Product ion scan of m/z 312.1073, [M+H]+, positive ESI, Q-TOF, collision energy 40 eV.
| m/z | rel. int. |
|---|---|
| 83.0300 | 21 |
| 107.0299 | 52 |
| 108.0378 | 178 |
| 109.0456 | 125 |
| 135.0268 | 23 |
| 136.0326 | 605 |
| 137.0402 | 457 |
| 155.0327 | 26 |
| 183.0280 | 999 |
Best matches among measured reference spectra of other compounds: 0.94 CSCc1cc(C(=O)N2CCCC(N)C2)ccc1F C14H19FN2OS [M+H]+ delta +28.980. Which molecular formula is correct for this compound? C15H18FNO3S. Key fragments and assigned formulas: 183.0280 C9H8FOS+, 137.0402 C8H6FO+, 136.0326 C8H5FO+, 109.0456 C7H6F+, 108.0378 C7H5F+. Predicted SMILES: CSCc1cc(C(=O)N2CCC(C(=O)O)CC2)ccc1F.
